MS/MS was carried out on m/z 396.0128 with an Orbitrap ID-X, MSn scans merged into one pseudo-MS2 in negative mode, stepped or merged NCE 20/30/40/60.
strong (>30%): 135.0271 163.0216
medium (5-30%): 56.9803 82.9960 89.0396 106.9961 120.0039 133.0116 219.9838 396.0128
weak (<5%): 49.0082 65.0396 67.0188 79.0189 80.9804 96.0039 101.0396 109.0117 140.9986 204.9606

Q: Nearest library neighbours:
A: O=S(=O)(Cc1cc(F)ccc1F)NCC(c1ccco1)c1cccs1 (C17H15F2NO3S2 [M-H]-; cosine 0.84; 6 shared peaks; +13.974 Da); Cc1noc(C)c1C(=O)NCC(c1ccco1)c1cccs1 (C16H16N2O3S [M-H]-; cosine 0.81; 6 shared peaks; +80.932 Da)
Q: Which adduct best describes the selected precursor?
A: [M-H]-
Q: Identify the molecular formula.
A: C17H16ClNO4S2
Q: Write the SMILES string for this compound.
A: COc1ccc(S(=O)(=O)NCC(c2ccco2)c2cccs2)cc1Cl
Q: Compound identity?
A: 3-chloro-N-[2-(furan-2-yl)-2-(thiophen-2-yl)ethyl]-4-methoxybenzene-1-sulfonamide
